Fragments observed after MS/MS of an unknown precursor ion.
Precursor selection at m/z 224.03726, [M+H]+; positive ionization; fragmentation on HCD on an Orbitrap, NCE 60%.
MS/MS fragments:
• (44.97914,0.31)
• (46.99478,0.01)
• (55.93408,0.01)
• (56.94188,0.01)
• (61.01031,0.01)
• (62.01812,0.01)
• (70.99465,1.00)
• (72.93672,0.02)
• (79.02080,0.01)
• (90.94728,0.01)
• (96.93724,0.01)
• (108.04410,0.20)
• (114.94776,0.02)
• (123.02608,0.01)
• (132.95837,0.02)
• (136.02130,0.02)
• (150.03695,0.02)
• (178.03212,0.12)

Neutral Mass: 223.0303
Precursor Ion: C10H10NO3S+
Formula: C10H9NO3S
Smiles: Cc1ccc(-c2nc(CC(=O)O)cs2)o1
